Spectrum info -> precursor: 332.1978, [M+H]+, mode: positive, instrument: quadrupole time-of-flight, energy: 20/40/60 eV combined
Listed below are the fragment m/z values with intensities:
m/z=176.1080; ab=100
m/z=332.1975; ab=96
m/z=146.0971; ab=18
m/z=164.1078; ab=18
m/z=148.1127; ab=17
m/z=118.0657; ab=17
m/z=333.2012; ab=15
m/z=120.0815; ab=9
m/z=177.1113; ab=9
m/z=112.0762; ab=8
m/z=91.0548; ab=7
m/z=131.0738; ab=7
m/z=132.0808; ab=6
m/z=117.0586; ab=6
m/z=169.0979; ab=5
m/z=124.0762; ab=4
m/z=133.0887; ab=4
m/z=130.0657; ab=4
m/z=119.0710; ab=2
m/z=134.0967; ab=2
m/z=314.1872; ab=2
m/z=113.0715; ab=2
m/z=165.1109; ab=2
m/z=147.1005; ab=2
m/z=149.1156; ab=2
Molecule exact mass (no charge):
331.1896
Fragment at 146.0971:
C10H12N+
Diagnostic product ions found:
91.0548 = benzyl/tropylium
Based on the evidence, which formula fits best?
C18H25N3O3
Double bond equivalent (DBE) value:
8
Any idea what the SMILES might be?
O=C1CCCCC(C(=O)NCc2ccccc2N2CCOCC2)N1
Give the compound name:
N-{[2-(morpholin-4-yl)phenyl]methyl}-7-oxoazepane-2-carboxamide
